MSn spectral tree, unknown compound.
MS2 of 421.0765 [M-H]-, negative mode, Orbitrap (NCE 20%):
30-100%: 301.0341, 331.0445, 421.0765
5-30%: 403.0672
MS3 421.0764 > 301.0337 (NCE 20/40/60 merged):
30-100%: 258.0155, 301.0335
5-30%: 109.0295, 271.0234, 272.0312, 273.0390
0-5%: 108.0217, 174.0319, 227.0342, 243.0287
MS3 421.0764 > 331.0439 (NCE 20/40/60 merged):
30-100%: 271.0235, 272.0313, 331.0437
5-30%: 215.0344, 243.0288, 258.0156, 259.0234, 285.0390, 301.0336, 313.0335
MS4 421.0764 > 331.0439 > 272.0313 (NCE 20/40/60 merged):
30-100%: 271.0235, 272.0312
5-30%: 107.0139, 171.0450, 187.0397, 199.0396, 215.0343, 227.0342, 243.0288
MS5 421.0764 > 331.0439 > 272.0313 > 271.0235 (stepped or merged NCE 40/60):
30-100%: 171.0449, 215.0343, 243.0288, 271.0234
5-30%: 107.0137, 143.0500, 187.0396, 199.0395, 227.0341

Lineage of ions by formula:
C19H17O11- -(C4H8O4)-> C15H9O7-
C19H17O11- -(C3H6O3)-> C16H11O8- -(C2H3O2)-> C14H8O6- -(H)-> C14H7O6-
{"formula": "C19H18O11", "class": "1-benzopyrans", "np_class": "Shikimates and Phenylpropanoids / Xanthones / Plant xanthones", "smiles": "O=c1c2cc(O)c(O)cc2oc2cc(O)c(C3OC(CO)C(O)C(O)C3O)c(O)c12", "name": "Mangiferin", "reported_from": "Mangifera indica, Salacia reticulata, among others"}
